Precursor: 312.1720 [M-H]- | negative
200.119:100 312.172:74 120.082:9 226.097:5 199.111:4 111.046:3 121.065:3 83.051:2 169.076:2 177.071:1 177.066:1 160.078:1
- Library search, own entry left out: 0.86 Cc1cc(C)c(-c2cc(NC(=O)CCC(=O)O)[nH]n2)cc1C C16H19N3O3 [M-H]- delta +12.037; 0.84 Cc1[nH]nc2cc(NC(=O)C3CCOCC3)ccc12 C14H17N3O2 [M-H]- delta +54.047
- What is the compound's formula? C18H23N3O2
- From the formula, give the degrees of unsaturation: 9
- Molecular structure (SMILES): c1c(C)cc(C)cc1-n1nc(C)cc1NC(=O)C1CCOCC1
- Instrument: Bruker timsTOF Pro 2
- CE: 40 eV
- Collision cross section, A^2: 183.7
